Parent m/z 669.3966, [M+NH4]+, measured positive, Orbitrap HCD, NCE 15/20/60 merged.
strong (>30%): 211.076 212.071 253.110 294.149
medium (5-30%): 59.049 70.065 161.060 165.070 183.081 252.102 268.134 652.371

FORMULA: C34H53NO11
FRAGMENTS: 294.149 C19H20NO2+; 253.110 C16H15NO2+; 212.071 C13H10NO2+
CLASS: Benzenoids > Phenanthrenes and derivatives
SMILES: C=CCN1CCC23c4c5ccc(O)c4OC2C(OCCOCCOCCOCCOCCOCCOCCOC)CCC3(O)C1C5
NAME: Naloxegol
